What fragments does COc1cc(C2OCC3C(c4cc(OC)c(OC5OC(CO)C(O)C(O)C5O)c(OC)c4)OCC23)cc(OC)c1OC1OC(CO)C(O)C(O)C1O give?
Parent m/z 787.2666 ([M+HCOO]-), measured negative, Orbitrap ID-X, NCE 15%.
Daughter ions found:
30-100% | 417.156 [C22H25O8-], 579.208 [C28H35O13-]
0-5% | 161.045 [C6H9O5-]
